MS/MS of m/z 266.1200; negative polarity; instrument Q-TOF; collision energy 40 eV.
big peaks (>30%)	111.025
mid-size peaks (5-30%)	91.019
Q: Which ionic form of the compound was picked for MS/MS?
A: [M-H]-
Q: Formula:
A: C14H18FNO3
Q: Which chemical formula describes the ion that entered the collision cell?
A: C14H17FNO3-
Q: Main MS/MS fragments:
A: 111.025 C6H4FO-, 91.019 C6H3O-
Q: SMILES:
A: O=C(O)C1CCCN1CCCOc1ccc(F)cc1
Q: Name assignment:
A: (2R)-1-[3-(4-fluorophenoxy)propyl]pyrrolidine-2-carboxylic acid
